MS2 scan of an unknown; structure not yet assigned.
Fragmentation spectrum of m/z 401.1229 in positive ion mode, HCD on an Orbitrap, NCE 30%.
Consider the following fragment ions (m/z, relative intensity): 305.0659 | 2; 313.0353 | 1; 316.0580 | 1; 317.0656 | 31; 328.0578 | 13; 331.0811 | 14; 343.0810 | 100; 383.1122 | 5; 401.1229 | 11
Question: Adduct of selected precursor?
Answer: [M+H]+
Question: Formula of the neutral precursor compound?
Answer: C21H20O8
Question: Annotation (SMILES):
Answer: COc1c2c(c(O)c3c(=O)c4c(OC)c(O)ccc4oc13)C1CCCC(C)(O2)O1
